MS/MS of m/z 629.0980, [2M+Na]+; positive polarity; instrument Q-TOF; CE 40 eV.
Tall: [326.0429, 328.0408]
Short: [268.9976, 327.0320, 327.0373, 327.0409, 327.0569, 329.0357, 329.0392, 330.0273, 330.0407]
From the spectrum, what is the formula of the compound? C12H15Cl2N3O2
Peak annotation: 326.0429 C12H15Cl2N3NaO2+
